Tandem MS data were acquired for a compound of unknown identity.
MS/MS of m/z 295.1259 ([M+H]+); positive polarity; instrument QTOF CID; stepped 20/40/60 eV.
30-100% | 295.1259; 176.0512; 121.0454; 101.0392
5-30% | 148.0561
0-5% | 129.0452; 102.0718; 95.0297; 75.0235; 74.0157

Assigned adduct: [M+H]+. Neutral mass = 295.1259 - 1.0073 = 294.1186 Da.
Mass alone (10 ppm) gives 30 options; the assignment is C15H16F2N2O2, error +2.2 ppm, RDBE 8.
Subformula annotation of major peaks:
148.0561 C9H7FN+, loss of C6H10FNO2
129.0452 C8H5N2+, loss of C7H12F2O2
101.0392 C5H6FO+, loss of C10H11FN2O
Interpreted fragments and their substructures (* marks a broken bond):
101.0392 *CC(F)CC(*)CO
Match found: C15H16F2N2O2 / OCC1CC(F)CN1Cc1coc(-c2ccc(F)cc2)n1
